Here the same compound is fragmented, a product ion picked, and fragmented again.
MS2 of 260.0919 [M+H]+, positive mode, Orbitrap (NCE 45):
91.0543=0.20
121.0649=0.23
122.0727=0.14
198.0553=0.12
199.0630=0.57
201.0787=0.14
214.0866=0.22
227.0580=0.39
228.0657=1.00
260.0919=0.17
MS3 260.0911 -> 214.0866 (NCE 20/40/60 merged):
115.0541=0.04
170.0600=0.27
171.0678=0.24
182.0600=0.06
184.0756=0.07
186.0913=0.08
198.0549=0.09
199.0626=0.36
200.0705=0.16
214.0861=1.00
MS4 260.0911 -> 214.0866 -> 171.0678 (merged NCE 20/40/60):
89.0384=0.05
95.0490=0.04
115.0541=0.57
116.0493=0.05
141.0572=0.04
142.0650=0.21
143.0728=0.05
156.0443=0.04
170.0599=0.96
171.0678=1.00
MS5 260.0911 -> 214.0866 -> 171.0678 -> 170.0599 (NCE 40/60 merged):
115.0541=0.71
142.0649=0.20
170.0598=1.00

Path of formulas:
C14H14NO4+ -(CH2O2)-> C13H12NO2+ -(C2H3O)-> C11H9NO+ -(H)-> C11H8NO+
Formula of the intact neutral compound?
C14H13NO4
Enter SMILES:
COc1ccc(C)cc1-n1cc(C(=O)O)ccc1=O
